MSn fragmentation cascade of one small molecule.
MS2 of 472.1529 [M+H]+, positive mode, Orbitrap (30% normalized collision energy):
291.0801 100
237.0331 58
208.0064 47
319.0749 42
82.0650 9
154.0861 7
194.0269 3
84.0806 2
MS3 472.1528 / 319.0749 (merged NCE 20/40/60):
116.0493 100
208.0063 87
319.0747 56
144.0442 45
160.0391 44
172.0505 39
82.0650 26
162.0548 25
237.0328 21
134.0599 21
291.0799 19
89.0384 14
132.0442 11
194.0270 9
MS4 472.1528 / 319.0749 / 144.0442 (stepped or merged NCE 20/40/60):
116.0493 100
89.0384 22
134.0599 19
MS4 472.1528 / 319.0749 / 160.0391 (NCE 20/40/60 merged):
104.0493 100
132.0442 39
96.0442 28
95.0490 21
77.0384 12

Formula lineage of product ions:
C23H26N3O6S+, minus C8H11NO2 gives C15H15N2O4S+, minus C6H9NO3S gives C9H6NO+
C23H26N3O6S+, minus C8H11NO2 gives C15H15N2O4S+, minus C6H9NO2S gives C9H6NO2+
- Deduce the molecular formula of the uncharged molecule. C23H25N3O6S
- Resolved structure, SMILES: COc1ccc(NC(=O)C2CCN(S(=O)(=O)c3ccc4[nH]c(=O)ccc4c3)CC2)c(OC)c1
- Annotated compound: N-(2,4-dimethoxyphenyl)-1-[(2-oxo-1,2-dihydroquinolin-6-yl)sulfonyl]piperidine-4-carboxamide
